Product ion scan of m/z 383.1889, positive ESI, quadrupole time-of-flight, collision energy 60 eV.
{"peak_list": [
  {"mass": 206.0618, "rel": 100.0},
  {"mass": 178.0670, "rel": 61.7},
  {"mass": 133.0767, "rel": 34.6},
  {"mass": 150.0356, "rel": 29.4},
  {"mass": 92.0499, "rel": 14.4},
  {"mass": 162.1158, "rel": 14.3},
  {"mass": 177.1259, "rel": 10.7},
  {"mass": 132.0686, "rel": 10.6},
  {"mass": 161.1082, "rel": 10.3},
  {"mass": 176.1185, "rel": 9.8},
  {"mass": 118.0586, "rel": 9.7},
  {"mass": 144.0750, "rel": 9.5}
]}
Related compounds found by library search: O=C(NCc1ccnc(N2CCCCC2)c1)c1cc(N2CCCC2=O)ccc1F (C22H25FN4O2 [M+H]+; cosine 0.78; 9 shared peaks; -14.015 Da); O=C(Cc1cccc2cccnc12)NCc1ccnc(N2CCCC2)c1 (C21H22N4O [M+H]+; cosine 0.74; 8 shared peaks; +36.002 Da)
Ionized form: [M+H]+
Proposed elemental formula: C21H23FN4O2
Major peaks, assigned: 206.0618 C11H9FNO2+; 178.0670 C10H9FNO+; 150.0356 C8H5FNO+
Structure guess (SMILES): O=C(NCc1ccnc(N2CCCC2)c1)c1cc(N2CCCC2=O)ccc1F
